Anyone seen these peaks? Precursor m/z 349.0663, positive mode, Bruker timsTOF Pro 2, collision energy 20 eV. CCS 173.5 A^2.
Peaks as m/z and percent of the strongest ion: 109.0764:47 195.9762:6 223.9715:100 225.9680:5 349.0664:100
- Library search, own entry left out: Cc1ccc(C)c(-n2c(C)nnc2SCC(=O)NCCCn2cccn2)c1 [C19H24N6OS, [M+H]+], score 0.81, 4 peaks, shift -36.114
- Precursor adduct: [M+H]+
- Top-ranked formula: C15H17BrN4O
- Functional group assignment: amide, pyridine, pyrazole, aryl bromide
- Inferred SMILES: Cn1cc(CCNC(=O)c2cc(Br)cnc2C2CC2)cn1
- Annotated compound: 5-bromo-2-cyclopropyl-N-[2-(1-methyl-1H-pyrazol-4-yl)ethyl]pyridine-3-carboxamide
